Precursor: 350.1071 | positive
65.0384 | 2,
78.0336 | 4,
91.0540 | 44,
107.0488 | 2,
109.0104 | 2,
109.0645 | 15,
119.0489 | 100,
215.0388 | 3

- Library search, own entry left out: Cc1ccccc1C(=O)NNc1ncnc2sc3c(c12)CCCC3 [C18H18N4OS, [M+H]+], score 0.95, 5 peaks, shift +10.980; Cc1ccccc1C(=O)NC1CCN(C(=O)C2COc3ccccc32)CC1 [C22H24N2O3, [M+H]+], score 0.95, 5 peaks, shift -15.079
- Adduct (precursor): [M+H]+
- Formula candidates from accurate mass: C18H15N5OS (+0.3 ppm), C10H16F5N5OS (+0.7 ppm), C10H19N7O3S2 (+2.1 ppm), C15H13F2N5O3 (+3.4 ppm), C15H13F6N3 (-4.4 ppm); 40 CHNOPSFCl formulas within 5 ppm
- Give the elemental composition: C18H15N5OS
- Determine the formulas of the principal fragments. 215.0388 C10H7N4S+; 119.0489 C8H7O+; 91.0540 C7H7+
- What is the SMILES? Cc1ccccc1C(=O)NCc1nnc2ccc(-c3ccsc3)nn12
- MS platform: Orbitrap ID-X
- Which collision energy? NCE 60%
